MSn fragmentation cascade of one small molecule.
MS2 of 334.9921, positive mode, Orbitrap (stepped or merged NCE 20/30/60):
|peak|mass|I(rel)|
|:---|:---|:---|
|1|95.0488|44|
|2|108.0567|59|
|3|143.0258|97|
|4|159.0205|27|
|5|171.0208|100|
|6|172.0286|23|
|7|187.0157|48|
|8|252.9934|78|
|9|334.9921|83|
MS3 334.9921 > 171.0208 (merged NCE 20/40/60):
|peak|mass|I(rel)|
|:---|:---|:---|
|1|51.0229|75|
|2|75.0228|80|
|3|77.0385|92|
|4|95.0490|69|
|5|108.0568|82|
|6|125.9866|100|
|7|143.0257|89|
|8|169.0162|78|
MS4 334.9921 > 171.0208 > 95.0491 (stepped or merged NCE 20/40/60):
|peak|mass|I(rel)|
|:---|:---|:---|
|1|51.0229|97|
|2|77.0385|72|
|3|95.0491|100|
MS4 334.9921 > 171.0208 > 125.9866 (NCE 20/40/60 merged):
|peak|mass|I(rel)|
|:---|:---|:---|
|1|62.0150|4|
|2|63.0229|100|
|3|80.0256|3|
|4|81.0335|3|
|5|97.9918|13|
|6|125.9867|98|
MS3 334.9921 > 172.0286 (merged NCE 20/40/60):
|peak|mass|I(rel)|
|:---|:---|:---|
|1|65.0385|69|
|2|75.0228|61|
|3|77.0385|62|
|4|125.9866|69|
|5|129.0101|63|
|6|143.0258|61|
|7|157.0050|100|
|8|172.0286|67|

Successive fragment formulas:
C11H12ClN2O4S2+ -(C3H4N2O2S2)-> C8H8ClO2+ -(C2H5O)-> C6H3ClO+
C11H12ClN2O4S2+ -(C3H3N2O2S2)-> C8H9ClO2+
Question: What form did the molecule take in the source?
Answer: [M+H]+
Question: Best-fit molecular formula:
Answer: C11H11ClN2O4S2
Question: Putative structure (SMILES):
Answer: COc1cc(S(=O)(=O)Nc2nccs2)c(OC)cc1Cl
